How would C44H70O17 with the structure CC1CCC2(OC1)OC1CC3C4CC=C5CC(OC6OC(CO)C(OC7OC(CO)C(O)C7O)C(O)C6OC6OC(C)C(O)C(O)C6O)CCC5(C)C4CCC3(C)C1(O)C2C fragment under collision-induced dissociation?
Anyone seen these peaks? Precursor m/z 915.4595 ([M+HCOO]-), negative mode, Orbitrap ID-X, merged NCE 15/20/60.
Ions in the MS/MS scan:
#1 mz: 59.0132 relInt: 100 label: C2H3O2-
#2 mz: 71.0132 relInt: 74 label: C3H3O2-
#3 mz: 73.0288 relInt: 17 label: C3H5O2-
#4 mz: 83.0134 relInt: 9 label: C4H3O2-
#5 mz: 85.0288 relInt: 31 label: C4H5O2-
#6 mz: 89.0237 relInt: 43 label: C3H5O3-
#7 mz: 101.0237 relInt: 40 label: C4H5O3-
#8 mz: 113.0237 relInt: 31 label: C5H5O3-
#9 mz: 115.0394 relInt: 11 label: C5H7O3-
#10 mz: 119.0347 relInt: 11 label: C4H7O4-
#11 mz: 131.0342 relInt: 12 label: C5H7O4-
#12 mz: 869.4561 relInt: 11
